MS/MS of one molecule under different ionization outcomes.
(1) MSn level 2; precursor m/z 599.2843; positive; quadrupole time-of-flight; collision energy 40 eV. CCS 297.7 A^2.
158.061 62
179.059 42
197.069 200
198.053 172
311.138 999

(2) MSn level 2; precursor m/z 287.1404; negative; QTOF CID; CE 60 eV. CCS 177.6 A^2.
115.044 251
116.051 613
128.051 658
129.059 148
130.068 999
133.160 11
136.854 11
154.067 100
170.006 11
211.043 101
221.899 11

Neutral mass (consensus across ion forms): 288.1475 from 599.2843 as [2M+Na]+, 288.1477 from 287.1404 as [M-H]-
FORMULA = C16H20N2O3
FRAGMENTS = from the [M-H]- precursor, 130.068 C9H8N-, 129.059 C9H7N-, 128.051 C9H6N-, 116.051 C8H6N-, 115.044 C8H5N-
SMILES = CCCC(C)(NC(=O)c1cn(C)c2ccccc12)C(=O)O
NAME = 2-methyl-2-[(1-methyl-1H-indol-3-yl)formamido]pentanoic acid
